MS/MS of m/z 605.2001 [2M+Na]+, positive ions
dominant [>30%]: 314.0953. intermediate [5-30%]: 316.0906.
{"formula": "C11H18FN3O3S", "precursor_ion": "C22H36F2N6NaO6S2+", "instrument": "Bruker timsTOF Pro 2", "collision_energy": "stepped 20/40/60 eV", "ccs": "233.6"}
